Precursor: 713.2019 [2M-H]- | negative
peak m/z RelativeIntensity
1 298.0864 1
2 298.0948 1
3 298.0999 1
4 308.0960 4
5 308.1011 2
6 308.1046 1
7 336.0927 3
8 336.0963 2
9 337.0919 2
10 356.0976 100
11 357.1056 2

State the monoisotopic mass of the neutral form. 357.1046. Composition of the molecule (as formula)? C16H20FNO5S. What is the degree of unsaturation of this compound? 7. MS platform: Bruker timsTOF Pro 2. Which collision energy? 20 eV. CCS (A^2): 246.1.
